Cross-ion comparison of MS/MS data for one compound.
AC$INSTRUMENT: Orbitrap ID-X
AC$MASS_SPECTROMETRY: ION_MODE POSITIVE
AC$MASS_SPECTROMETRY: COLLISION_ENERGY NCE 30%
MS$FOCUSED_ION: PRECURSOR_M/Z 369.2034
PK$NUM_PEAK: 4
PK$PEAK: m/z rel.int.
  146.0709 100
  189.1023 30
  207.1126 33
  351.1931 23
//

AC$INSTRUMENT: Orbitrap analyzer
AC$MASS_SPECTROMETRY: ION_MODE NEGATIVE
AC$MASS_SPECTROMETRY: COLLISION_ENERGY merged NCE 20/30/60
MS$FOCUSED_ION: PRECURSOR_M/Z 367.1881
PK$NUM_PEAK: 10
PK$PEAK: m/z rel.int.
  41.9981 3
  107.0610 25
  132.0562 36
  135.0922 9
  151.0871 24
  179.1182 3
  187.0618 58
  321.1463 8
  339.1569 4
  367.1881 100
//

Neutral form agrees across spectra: 368.1961 from 369.2034 as [M+H]+, 368.1954 from 367.1881 as [M-H]-.
Q: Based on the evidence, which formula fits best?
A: C19H24N6O2
Q: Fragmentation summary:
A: from the [M-H]- precursor, 187.0618 C9H7N4O-, 151.0871 C8H11N2O-, 135.0922 C8H11N2-, 132.0562 C7H6N3-, 107.0610 C6H7N2-
Q: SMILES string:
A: CCn1nc2c(c1C(=O)NCc1nnc3ccc(C)cn13)CC(C)OC2C
